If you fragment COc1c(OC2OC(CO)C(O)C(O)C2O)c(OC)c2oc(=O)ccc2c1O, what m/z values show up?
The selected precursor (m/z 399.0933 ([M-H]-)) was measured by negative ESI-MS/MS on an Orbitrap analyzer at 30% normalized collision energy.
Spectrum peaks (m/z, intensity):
205.9857 20
221.0087 665 C10H5O6-
236.0320 999 C11H8O6-
237.0397 21 C11H9O6-
